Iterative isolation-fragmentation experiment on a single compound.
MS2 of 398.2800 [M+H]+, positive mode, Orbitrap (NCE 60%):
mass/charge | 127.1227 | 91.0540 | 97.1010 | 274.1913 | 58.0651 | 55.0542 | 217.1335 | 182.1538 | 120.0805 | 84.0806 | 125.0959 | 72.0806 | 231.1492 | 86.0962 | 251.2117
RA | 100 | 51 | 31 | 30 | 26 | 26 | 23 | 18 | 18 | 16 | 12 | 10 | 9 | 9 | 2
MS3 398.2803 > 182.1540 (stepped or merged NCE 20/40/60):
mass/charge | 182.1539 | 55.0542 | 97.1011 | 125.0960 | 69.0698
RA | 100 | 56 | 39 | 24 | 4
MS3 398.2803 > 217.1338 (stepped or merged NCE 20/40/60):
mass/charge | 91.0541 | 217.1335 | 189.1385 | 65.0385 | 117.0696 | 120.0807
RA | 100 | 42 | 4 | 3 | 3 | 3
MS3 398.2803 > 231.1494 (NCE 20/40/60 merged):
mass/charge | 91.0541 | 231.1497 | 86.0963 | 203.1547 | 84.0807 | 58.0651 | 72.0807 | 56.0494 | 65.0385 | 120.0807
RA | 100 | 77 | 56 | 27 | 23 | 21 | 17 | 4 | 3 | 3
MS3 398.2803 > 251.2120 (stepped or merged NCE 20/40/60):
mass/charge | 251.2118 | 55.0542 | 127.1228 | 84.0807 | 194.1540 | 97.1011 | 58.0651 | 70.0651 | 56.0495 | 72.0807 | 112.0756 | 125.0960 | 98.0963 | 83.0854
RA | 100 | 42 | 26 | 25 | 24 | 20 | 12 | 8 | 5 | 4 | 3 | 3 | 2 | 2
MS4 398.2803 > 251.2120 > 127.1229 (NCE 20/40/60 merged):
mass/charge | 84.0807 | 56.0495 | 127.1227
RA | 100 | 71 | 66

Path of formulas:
C24H36N3O2+ -(C13H16N2O)-> C11H20NO+
C24H36N3O2+ -(C11H19NO)-> C13H17N2O+
C24H36N3O2+ -(C10H17NO)-> C14H19N2O+
C24H36N3O2+ -(C9H9NO)-> C15H27N2O+ -(C8H12O)-> C7H15N2+
Formula	C24H35N3O2
Smiles	O=C(CC1CCCCC1)N1CCCN(C2CCN(Cc3ccccc3)C2=O)CC1
